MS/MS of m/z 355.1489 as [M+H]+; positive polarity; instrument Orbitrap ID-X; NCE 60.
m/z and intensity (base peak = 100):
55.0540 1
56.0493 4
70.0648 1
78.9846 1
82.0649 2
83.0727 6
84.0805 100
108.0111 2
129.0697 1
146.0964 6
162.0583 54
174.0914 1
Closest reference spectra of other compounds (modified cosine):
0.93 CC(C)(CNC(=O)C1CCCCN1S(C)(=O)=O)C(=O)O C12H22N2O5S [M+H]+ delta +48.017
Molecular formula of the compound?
C17H23FN2O3S
Please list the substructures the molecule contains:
amide, sulfonamide, benzene ring, piperidine, pyrrolidine
Structure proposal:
O=C(C1CCCCN1S(C)(=O)=O)N1CCC(F)(c2ccccc2)C1
